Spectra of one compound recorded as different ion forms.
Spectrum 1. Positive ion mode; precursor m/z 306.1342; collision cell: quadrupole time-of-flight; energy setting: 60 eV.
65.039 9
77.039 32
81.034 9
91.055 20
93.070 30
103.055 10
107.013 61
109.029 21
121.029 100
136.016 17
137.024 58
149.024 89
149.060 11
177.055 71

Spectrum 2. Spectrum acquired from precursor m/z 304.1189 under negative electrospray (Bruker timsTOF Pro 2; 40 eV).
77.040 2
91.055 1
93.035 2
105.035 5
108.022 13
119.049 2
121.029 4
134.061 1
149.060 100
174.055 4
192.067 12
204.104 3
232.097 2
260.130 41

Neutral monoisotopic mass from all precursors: 305.1269 from 306.1342 as [M+H]+, 305.1262 from 304.1189 as [M-H]-.
{"formula": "C16H19NO5", "fragments": "from the [M+H]+ precursor, 177.055 C10H9O3+; 149.024 C8H5O3+; 137.024 C7H5O3+; 121.029 C7H5O2+; 107.013 C6H3O2+", "smiles": "O=C(O)CC1CCCN1C(=O)c1ccc2c(c1)OCCCO2"}
